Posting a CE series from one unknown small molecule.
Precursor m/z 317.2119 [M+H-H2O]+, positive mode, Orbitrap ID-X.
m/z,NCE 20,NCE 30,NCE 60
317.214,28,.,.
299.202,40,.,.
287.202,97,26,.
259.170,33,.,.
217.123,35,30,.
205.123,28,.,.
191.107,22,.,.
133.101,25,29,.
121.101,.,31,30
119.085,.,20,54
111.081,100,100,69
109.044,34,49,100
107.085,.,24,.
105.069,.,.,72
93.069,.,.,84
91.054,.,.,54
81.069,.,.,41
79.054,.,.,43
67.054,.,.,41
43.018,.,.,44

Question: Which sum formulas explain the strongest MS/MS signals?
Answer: 299.202 C20H27O2+; 287.202 C19H27O2+; 259.170 C17H23O2+; 217.123 C14H17O2+; 205.123 C13H17O2+; 191.107 C12H15O2+; 133.101 C10H13+; 121.101 C9H13+
Question: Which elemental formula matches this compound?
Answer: C20H30O4
Question: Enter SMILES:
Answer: CC1=C(CCC2=CCOC2=O)C2(C)CCC(O)C(C)(CO)C2CC1
Question: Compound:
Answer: Deoxyandrographolide
Question: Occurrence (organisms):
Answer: Andrographis paniculata
